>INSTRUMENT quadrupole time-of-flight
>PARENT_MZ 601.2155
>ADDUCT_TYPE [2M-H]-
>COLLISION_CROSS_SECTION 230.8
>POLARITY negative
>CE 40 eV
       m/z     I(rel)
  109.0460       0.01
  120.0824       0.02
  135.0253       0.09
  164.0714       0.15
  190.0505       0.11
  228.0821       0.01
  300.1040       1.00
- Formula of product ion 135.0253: C8H4FO-
- Chemical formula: C17H16FNO3
- Rings/DBs: 10
- Please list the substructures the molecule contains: carboxylic acid; amide; benzene ring; aryl fluoride
- SMILES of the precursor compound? O=C(O)CCc1ccc(NC(=O)Cc2ccc(F)cc2)cc1
